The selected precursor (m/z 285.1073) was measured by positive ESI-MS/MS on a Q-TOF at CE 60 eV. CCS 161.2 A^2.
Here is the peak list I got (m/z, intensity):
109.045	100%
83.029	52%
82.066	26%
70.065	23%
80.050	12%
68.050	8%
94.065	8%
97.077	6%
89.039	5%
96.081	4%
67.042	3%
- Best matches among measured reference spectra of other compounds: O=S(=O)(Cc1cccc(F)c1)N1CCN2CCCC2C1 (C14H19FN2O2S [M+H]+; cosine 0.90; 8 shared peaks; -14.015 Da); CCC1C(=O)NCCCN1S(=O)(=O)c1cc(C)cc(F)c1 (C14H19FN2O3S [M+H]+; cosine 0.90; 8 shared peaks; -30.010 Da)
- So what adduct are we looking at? [M+H-H2O]+
- Exact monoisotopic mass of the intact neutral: 302.1100
- Candidate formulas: C13H19FN2O3S (+1.8 ppm), C11H24FO4PS (-3.7 ppm), C14H12F2N6 (+4.8 ppm); 48 CHNOPSFCl formulas within 10 ppm
- Assigned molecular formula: C13H19FN2O3S
- Annotation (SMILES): Cc1cc(F)ccc1S(=O)(=O)N1CCC(O)(CN)CC1
